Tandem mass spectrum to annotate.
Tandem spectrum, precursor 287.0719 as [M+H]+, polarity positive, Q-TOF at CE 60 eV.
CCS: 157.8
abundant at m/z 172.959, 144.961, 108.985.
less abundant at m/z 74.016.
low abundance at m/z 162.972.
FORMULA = C13H16Cl2N2O
SMILES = C1CC(CNC)CN1C(=O)c1c(Cl)cccc1Cl
NAME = {[1-(2,6-dichlorobenzoyl)pyrrolidin-3-yl]methyl}(methyl)amine
